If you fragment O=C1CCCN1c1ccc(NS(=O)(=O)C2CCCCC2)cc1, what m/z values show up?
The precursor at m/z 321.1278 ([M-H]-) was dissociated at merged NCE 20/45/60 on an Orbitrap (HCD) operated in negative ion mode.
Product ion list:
Product m/z: 321.1275; 174.0790; 175.0868; 238.0405
Relative intensity: 100; 67; 34; 6
ann: C16H21N2O3S-; C10H10N2O-; C10H11N2O-; C10H10N2O3S-
